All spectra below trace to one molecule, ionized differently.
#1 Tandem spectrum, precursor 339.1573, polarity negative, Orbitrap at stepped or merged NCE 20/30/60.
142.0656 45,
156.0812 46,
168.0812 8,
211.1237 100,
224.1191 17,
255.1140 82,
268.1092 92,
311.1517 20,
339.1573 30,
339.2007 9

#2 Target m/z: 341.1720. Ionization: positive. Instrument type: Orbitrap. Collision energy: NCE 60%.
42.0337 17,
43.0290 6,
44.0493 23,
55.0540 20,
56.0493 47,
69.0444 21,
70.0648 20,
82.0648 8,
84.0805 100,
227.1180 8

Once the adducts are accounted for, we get 340.1646 from 339.1573 as [M-H]-; 340.1647 from 341.1720 as [M+H]+.
formula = C17H20N6O2
fragments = from the [M+H]+ precursor, 84.0805 C5H10N+, 70.0648 C4H8N+, 56.0493 C3H6N+, 55.0540 C4H7+, 44.0493 C2H6N+
smiles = Cn1nnc(CN2CCC(c3c[nH]c4ccc(C(=O)O)cc34)CC2)n1
